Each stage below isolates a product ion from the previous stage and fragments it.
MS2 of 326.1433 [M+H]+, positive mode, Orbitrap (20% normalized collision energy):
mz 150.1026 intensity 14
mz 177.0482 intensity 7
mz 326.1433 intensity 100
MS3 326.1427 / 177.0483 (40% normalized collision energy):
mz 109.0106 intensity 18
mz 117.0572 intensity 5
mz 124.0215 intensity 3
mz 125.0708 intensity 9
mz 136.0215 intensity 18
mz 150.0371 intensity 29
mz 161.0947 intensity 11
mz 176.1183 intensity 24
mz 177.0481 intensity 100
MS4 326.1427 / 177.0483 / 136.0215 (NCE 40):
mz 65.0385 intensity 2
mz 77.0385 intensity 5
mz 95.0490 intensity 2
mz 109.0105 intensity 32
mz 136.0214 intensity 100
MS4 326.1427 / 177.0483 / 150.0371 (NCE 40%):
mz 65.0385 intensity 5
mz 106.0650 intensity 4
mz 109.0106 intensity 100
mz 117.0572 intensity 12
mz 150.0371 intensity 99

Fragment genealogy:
C17H20N5S+, minus C8H11N3 gives C9H9N2S+, minus C2H3N gives C7H6NS+
C17H20N5S+, minus C8H11N3 gives C9H9N2S+, minus CHN gives C8H8NS+
- Neutral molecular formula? C17H19N5S
- What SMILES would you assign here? CCc1cnc(N2CCN(c3nc4ccccc4s3)CC2)nc1
